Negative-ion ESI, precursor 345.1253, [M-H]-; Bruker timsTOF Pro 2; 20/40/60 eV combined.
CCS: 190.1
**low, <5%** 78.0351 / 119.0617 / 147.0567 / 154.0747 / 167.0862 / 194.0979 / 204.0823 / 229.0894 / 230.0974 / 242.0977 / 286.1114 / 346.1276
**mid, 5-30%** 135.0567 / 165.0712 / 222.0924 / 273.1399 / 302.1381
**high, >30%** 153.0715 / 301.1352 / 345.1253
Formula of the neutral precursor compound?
C21H18N2O3
Identify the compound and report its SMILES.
CN(Cc1ccccc1-c1ccccc1)C(=O)c1ccc(C(=O)O)cn1
